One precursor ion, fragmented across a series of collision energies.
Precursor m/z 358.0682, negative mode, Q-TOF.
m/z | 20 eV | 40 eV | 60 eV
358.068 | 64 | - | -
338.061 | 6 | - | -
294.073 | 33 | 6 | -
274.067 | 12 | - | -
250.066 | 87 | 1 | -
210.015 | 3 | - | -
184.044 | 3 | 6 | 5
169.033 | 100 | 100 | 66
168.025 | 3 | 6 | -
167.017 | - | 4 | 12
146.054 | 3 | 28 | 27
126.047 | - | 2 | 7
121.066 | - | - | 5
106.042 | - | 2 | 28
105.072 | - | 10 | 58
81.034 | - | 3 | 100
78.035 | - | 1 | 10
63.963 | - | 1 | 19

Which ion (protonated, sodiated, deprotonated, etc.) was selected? [M-H]-
State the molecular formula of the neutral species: C14H15F2N3O4S
Structure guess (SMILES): CCc1ccc(S(=O)(=O)Nc2ccn(CC(F)F)n2)cc1C(=O)O
